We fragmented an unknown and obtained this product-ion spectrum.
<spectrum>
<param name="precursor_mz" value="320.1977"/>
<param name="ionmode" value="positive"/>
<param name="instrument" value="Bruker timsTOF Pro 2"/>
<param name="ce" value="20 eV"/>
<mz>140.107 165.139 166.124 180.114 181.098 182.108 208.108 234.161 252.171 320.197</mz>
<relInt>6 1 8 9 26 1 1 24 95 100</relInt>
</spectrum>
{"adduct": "[M+H]+", "formula": "C17H25N3O3", "smiles": "CC(C)c1cc(C(=O)N2CCN(C(=O)C3CC3)CC2(C)C)no1"}
